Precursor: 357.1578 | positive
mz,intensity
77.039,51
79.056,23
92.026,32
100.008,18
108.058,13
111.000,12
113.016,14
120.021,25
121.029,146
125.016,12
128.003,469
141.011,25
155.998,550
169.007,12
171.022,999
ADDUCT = [M+H]+
NEUTRAL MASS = 356.1503
FORMULA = C17H25ClN2O4
FRAGMENTS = 171.022 C8H8ClO2+, 155.998 C7H5ClO2+, 128.003 C6H5ClO+, 121.029 C7H5O2+, 77.039 C6H5+
DIAGNOSTIC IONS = 77.039 = phenyl
NAME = 1-[(3-chloro-4-ethoxy-5-methoxyphenyl)methyl]-2-(methoxymethyl)pyrrolidine-2-carboxamide
SMILES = CCOc1c(Cl)cc(CN2CCCC2(COC)C(N)=O)cc1OC
INSTRUMENT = Bruker timsTOF Pro 2
COLLISION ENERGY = 60 eV
CCS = 186.9
